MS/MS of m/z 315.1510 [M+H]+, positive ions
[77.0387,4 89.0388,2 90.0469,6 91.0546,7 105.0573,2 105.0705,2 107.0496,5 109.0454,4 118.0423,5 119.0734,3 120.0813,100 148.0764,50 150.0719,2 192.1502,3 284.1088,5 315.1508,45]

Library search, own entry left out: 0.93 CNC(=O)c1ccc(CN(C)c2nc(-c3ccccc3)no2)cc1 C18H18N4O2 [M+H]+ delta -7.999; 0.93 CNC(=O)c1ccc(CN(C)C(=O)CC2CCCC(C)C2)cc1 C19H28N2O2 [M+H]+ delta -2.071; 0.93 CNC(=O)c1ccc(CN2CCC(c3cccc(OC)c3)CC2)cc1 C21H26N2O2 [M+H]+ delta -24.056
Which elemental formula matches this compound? C18H19FN2O2
Proposed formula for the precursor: C18H20FN2O2+
Q: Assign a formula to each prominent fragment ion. 284.1088 C17H15FNO2+, 120.0813 C8H10N+, 119.0734 C8H9N+, 109.0454 C7H6F+, 107.0496 C7H7O+, 91.0546 C7H7+, 90.0469 C7H6+, 77.0387 C6H5+
Which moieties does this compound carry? amide, benzene ring, aryl fluoride
Compound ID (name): 4-{[2-(2-fluorophenyl)-N-methylacetamido]methyl}-N-methylbenzamide
Structure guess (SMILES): c1cccc(CC(=O)N(C)Cc2ccc(C(=O)NC)cc2)c1F
Which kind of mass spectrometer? Bruker timsTOF Pro 2
Collision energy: stepped 20/40/60 eV
Collision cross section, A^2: 178.4
